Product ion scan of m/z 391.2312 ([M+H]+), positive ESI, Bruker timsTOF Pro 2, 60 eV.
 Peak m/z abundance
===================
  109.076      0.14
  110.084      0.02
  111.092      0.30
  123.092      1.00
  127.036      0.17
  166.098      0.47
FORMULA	C21H28F2N4O
SMILES	Cc1nn(C)c(C)c1CNC(=O)N1CCC(CCc2ccc(F)cc2F)CC1
